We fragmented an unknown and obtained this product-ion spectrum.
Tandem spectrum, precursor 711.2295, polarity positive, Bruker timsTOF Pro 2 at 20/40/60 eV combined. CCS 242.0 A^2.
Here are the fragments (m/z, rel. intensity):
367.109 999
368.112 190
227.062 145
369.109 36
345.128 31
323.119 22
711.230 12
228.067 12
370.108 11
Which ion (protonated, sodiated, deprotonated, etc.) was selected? [2M+Na]+
Elemental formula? C18H20N2O3S
Give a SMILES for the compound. O=C(O)CC1(CC(=O)N2CCCC2c2nc3ccccc3s2)CC1
Structure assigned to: 2-(1-{2-[2-(1,3-benzothiazol-2-yl)pyrrolidin-1-yl]-2-oxoethyl}cyclopropyl)acetic acid
